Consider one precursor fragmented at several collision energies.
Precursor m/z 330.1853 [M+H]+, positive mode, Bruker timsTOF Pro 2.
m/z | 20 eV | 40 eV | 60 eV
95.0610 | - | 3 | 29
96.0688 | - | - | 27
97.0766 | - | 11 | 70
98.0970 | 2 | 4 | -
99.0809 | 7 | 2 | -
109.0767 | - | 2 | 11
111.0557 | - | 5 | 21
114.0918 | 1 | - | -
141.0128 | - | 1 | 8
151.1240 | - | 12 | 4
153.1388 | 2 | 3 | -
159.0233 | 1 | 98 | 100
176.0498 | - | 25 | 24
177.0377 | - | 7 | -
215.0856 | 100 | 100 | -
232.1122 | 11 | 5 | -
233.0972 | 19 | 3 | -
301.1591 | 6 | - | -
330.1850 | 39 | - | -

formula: C15H27N3O3S
smiles: Cc1nn(CC(C)C)c(C)c1S(=O)(=O)NC(C)C1CCOC1
